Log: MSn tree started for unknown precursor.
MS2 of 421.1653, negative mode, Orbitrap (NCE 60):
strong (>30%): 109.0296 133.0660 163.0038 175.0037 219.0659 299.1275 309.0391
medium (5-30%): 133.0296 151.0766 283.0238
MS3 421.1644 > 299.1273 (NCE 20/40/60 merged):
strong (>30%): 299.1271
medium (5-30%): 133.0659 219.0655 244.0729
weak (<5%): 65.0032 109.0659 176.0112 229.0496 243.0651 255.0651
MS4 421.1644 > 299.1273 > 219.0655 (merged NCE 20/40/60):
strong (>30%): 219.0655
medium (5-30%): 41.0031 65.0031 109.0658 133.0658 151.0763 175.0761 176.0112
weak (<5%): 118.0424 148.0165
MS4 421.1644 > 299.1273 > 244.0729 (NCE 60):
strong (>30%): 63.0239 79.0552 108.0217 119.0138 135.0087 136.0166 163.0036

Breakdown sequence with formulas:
C25H25O6- -(C7H6O2)-> C18H19O4- -(C4H7)-> C14H12O4-
Question: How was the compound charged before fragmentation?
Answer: [M-H]-
Question: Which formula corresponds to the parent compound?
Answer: C25H26O6
Question: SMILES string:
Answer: CC(C)=CCc1c(-c2ccc(O)cc2O)oc2c(CC=C(C)C)c(O)cc(O)c2c1=O
Question: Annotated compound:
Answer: Mulberrin
